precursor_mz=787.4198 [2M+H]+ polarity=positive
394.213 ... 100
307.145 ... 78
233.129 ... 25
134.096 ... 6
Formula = C23H27N3O3
Fragments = 394.213 C23H28N3O3+; 307.145 C19H19N2O2+; 233.129 C13H17N2O2+
Groups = amide, aniline nitrogen, benzene ring, morpholine
Smiles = Cc1ccc(C(=O)N2CCOCC2)cc1NCC(=O)N1CCCc2ccccc21
Name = 2-{[2-methyl-5-(morpholine-4-carbonyl)phenyl]amino}-1-(1,2,3,4-tetrahydroquinolin-1-yl)ethan-1-one
Instrument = Bruker timsTOF Pro 2
Collision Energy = 40 eV
Ccs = 277.4
